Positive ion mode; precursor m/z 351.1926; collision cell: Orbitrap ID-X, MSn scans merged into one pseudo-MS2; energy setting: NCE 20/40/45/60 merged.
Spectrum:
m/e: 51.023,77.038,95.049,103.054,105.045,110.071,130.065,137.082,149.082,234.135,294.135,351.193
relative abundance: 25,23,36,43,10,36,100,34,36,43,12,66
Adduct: [M+H]+
Formula: C19H22N6O
Smiles: C1CN(c2cc(NC(=O)Cn3ccc4ccccc43)ncn2)CCN1C
